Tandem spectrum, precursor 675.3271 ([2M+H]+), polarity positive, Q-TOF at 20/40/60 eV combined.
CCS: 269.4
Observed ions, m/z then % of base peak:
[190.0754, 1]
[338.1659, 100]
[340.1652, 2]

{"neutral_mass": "337.1590", "formula": "C20H20FN3O"}
